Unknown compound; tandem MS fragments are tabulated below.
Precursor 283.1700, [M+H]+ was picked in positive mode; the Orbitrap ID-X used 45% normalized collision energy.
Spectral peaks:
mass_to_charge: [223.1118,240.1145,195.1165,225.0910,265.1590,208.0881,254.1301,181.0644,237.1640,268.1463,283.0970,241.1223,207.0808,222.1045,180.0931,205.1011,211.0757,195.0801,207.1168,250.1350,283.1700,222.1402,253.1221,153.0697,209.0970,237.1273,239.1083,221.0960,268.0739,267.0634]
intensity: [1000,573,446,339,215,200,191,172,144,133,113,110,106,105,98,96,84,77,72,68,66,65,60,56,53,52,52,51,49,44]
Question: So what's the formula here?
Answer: C19H22O2
Question: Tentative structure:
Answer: c12c(ccc3c1CCCC3(C)C)C=C(C(C)C)C(=O)C2=O
Question: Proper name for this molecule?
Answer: Miltirone
Question: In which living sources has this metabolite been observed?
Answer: Salvia miltiorrhiza, Salvia prionitis, Salvia officinalis, among others
